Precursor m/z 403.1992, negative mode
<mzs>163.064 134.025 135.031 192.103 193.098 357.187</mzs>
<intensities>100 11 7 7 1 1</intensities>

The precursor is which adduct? [M+HCOO]-
Candidate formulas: C19H26N4O3 (+1.4 ppm), C14H32FN2O5P (-6.4 ppm), C12H31N4O6P (+8.0 ppm); 45 CHNOPSFCl formulas within 10 ppm
Assigned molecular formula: C19H26N4O3
Assigned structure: CCOc1ccc2c(c1)C(NC(=O)NCc1c(C)nn(C)c1C)CCO2
MS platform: Bruker timsTOF Pro 2
Energy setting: 40 eV
Collision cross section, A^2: 205.9
